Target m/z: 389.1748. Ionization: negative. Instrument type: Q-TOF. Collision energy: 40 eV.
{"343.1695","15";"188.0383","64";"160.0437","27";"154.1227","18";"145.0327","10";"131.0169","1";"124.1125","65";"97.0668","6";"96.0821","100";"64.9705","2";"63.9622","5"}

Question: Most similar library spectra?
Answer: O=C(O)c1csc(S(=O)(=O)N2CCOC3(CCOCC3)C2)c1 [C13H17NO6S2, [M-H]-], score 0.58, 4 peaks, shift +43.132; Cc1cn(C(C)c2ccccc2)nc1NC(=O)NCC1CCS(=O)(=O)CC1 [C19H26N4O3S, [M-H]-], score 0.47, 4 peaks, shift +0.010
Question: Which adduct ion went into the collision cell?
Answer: [M+HCOO]-
Question: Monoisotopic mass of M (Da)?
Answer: 344.1770
Question: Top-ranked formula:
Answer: C16H28N2O4S
Question: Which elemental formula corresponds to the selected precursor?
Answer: C17H29N2O6S-
Question: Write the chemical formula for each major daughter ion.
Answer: 343.1695 C16H27N2O4S-; 188.0383 C7H10NO3S-; 160.0437 C6H10NO2S-; 154.1227 C9H16NO-; 145.0327 C6H9O2S-; 124.1125 C8H14N-; 97.0668 C6H9O-; 96.0821 C6H10N-
Question: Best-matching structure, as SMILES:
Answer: C1(C2COCCN(C(=O)NCC3CCS(=O)(=O)CC3)C2)CCC1
